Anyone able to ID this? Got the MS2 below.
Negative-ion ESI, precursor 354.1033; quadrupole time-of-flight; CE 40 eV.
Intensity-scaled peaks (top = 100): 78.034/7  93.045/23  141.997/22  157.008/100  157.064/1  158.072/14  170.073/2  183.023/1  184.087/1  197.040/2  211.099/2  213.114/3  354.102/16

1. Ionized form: [M-H]-
2. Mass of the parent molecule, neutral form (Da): 355.1103
3. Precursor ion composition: C17H16N5O2S-
4. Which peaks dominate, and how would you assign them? 158.072 C9H8N3-, 157.008 C5H5N2O2S-, 141.997 C5H4NO2S-, 93.045 C5H5N2-, 78.034 C5H4N-
5. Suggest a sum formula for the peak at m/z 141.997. C5H4NO2S-
6. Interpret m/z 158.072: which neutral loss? C8H8N2O2S
7. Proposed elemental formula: C17H17N5O2S
8. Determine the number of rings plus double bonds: 12
9. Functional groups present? sulfonamide, benzene ring, pyridine
10. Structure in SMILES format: O=S(=O)(NC1CCc2nnc(-c3ccccc3)n2C1)c1cccnc1
11. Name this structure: N-{3-phenyl-5H,6H,7H,8H-[1,2,4]triazolo[4,3-a]pyridin-6-yl}pyridine-3-sulfonamide
